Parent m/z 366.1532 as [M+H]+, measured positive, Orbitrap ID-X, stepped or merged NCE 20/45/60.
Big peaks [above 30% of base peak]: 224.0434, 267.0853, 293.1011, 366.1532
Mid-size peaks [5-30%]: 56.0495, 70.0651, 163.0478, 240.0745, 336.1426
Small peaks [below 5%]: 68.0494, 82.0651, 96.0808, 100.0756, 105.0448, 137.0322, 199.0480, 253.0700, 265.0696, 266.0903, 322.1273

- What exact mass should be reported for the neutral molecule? 365.1463
- Molecular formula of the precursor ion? C17H19F3N5O+
- Assigned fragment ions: 336.1426 C16H17F3N5+, 293.1011 C14H12F3N4+, 267.0853 C12H10F3N4+, 224.0434 C10H5F3N3+, 70.0651 C4H8N+
- Assign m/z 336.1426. C16H17F3N5+
- Neutral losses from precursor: CH2O (formaldehyde) to 336.1426
- Best-fit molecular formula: C17H18F3N5O
- double_bond_equivalents: 10
- Which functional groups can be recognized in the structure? tertiary amine; aniline nitrogen; pyridine; piperazine; pyrimidine; trifluoromethyl
- Resolved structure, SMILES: FC(F)(F)c1cc(N2CCN(C3COC3)CC2)nc(-c2cccnc2)n1
